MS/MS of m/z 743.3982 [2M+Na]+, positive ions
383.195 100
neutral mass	360.2049
formula	C20H28N2O4
precursor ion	C40H56N4NaO8+
fragments	383.195 C20H28N2NaO4+
instrument	Bruker timsTOF Pro 2
collision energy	20 eV
ccs	267.0
